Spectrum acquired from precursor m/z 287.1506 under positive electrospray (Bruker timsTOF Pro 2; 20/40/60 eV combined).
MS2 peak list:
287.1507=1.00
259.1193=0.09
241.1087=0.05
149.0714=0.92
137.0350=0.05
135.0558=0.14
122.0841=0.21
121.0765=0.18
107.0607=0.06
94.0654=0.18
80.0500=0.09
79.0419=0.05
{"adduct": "[M+H]+", "formula": "C15H18N4O2", "smiles": "CCOc1ncccc1NC(=O)c1ccc(N(C)C)nc1"}
